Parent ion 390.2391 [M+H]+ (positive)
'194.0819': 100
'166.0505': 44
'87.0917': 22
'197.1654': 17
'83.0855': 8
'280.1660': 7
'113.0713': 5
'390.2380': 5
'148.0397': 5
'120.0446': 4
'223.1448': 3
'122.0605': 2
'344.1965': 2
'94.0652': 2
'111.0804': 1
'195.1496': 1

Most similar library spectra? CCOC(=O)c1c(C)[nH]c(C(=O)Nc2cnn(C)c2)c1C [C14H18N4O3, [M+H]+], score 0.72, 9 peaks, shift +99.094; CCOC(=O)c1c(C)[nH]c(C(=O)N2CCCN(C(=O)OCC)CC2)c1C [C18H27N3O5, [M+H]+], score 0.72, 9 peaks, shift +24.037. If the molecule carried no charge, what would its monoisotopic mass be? 389.2315. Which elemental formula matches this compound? C21H31N3O4. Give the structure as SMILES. CCOC(=O)c1c(C)[nH]c(C(=O)N2CCN(C(=O)CC3CCCC3)CC2)c1C. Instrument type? Bruker timsTOF Pro 2. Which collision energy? 20/40/60 eV combined. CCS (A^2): 198.1.
